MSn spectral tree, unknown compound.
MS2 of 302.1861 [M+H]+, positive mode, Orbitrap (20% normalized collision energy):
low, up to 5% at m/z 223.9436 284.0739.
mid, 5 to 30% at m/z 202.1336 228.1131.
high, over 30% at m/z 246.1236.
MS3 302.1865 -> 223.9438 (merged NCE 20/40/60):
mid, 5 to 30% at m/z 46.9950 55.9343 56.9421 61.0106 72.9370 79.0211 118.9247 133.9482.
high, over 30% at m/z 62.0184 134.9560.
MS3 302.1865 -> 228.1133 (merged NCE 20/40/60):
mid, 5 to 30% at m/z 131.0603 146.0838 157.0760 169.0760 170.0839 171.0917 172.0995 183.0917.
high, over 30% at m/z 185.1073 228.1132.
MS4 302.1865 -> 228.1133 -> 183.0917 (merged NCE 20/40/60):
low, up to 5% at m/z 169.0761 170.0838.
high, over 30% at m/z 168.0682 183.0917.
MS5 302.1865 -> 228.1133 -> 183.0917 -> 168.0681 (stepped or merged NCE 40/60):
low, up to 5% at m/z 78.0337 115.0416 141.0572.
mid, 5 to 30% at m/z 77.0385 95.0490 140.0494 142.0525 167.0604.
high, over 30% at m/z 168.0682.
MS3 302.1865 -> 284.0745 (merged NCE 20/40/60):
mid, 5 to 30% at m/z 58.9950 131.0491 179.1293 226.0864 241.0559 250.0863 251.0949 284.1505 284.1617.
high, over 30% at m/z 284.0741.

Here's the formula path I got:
C17H24N3O2+ -(C4H10O)-> C13H14N3O+ -(CH3NO)-> C12H11N2+ -(CH3)-> C11H8N2+
Question: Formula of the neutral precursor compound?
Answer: C17H23N3O2
Question: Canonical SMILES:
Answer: Cn1c(C2CCN(C(=O)OC(C)(C)C)C2)nc2ccccc21
